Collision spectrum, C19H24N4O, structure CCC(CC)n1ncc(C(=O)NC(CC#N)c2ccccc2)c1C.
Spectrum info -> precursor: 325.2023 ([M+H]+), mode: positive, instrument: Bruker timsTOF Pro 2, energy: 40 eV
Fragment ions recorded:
strong (>30%): 109.0404 [C5H5N2O+] 130.0660 [C9H8N+]
medium (5-30%): 83.0606 [C4H7N2+] 106.0659 [C7H8N+] 126.0672 [C5H8N3O+]
weak (<5%): 103.0549 [C8H7+] 108.0563 [C5H6N3+]
